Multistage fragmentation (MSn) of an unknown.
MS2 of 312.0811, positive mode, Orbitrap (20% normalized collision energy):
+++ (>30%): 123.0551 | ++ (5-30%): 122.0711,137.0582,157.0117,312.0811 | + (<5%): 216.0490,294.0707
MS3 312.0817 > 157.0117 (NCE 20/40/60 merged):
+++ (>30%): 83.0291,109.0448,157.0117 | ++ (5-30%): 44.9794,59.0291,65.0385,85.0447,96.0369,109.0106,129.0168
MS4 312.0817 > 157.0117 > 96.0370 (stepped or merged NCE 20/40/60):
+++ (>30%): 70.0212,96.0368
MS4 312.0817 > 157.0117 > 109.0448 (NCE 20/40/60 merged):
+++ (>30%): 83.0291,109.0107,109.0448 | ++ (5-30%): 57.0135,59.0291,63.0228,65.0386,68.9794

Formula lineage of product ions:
C13H15FN3O3S+ -(C6H9N3O2)-> C7H6FOS+ -(CHOS)-> C6H5F+
C13H15FN3O3S+ -(C6H9N3O2)-> C7H6FOS+ -(OS)-> C7H6F+
adduct	[M+H]+
formula	C13H14FN3O3S
smiles	Cc1cc(S(=O)(=O)NCCn2ncccc2=O)ccc1F
